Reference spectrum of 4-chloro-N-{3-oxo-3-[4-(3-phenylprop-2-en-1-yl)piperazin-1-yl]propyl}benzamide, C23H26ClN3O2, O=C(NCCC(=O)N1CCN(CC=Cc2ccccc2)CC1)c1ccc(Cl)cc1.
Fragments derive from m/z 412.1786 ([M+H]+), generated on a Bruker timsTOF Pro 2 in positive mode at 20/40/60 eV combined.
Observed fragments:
91.0543: 8% (C7H7+) | 115.0545: 21% (C9H7+) | 117.0702: 100% (C9H9+) | 412.1790: 13% (C23H27ClN3O2+)
CCS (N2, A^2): 196.9
